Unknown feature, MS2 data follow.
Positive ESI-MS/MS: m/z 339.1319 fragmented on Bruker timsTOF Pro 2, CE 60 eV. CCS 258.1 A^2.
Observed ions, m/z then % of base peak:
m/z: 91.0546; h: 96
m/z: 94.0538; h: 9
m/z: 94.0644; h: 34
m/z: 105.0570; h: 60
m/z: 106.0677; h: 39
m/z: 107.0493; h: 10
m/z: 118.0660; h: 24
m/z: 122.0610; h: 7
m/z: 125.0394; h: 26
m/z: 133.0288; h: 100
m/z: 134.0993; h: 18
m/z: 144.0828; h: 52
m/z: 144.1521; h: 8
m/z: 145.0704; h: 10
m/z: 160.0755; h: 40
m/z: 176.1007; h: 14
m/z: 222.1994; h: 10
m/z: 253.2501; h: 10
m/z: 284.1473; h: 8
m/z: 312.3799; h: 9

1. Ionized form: [M+Na]+
2. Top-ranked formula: C17H20N2O4
3. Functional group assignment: amide, benzene ring
4. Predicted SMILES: CCC1CN(C(=O)COCc2cc(C)on2)c2ccccc2O1
